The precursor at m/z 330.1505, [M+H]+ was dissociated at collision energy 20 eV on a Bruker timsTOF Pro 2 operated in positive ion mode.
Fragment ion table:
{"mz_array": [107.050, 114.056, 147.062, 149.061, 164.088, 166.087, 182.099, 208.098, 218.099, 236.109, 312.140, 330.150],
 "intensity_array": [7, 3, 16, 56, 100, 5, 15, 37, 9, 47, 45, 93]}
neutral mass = 329.1427
precursor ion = C19H21FNO3+
fragments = 312.140 C19H19FNO2+, 236.109 C13H15FNO2+, 208.098 C11H14NO3+, 164.088 C10H11FN+, 147.062 C10H8F+
neutral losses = H2O (water) to 312.140
formula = C19H20FNO3
rdbe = 10
groups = amide, alcohol, benzene ring, pyrrolidine, aryl fluoride
name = 1-[2-(3-fluorophenyl)-4-hydroxypyrrolidin-1-yl]-3-phenoxypropan-1-one
smiles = O=C(CCOc1ccccc1)N1CC(O)CC1c1cccc(F)c1
